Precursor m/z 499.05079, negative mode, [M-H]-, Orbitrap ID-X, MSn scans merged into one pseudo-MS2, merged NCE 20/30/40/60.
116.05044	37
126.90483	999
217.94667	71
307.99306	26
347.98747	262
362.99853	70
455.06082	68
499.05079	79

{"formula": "C23H21IN2O3", "fragments": "455.06082 C22H20IN2O-; 362.99853 C15H12IN2O-; 347.98747 C15H11INO-; 217.94667 C6H5IN-; 126.90483 I-; 116.05044 C8H6N-", "smiles": "O=C(O)c1cc(I)ccc1NC(=O)C(Cc1ccccc1)NCc1ccccc1"}
